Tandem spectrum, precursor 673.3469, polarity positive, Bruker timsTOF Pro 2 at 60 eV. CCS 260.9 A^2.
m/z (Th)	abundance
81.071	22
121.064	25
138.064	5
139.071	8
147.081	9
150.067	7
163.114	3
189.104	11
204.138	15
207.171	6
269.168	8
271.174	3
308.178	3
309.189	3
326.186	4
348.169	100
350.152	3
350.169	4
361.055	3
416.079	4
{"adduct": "[2M+Na]+", "neutral_mass": "325.1790", "formula": "C19H23N3O2", "fragments": "348.169 C19H23N3NaO2+; 121.064 C8H9O+; 81.071 C6H9+", "smiles": "COc1ccc(C2CCCCCN2C(=O)c2ccnc(C)n2)cc1", "name": "2-(4-methoxyphenyl)-1-(2-methylpyrimidine-4-carbonyl)azepane"}
